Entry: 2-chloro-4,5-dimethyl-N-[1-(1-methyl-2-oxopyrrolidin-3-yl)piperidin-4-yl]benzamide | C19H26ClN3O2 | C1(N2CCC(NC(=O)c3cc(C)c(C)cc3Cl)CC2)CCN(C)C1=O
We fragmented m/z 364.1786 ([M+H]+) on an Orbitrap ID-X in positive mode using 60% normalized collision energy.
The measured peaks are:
44.049 / 12 C2H6N+
55.054 / 4 C4H7+
56.049 / 3 C3H6N+
58.065 / 19 C3H8N+
70.065 / 3 C4H8N+
83.073 / 5 C5H9N+
99.091 / 23 C5H11N2+
103.054 / 8 C8H7+
110.096 / 18 C7H12N+
127.086 / 27 C6H11N2O+
139.031 / 10 C8H8Cl+
167.026 / 100 C9H8ClO+
